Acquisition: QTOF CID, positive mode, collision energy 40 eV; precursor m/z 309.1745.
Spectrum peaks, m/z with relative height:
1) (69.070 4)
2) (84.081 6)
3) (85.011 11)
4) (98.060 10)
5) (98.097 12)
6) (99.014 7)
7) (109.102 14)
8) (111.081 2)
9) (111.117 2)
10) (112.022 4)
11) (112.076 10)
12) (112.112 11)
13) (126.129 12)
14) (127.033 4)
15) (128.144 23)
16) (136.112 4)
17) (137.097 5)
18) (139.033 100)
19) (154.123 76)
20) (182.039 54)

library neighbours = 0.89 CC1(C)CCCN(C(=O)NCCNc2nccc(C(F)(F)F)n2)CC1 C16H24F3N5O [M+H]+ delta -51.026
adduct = [M+H]+
neutral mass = 308.1671
formula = C15H24N4OS
fragments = 182.039 C7H8N3OS+; 154.123 C9H16NO+; 139.033 C6H7N2S+
smiles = C1CC1c1nnc(CNC(=O)N2CCCCC2C(C)C)s1
name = N-[(5-cyclopropyl-1,3,4-thiadiazol-2-yl)methyl]-2-(propan-2-yl)piperidine-1-carboxamide
